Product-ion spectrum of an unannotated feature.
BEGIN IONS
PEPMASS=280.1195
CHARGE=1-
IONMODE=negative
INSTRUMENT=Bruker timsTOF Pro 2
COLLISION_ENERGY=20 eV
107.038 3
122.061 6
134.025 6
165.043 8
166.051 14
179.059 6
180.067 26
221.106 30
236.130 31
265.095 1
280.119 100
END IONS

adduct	[M-H]-
neutral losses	CO2 (carbon dioxide) to 236.130
formula	C14H19NO5
smiles	COc1ccc(NC(=O)COC(C)(C)C)c(C(=O)O)c1
name	2-[2-(tert-butoxy)acetamido]-5-methoxybenzoic acid
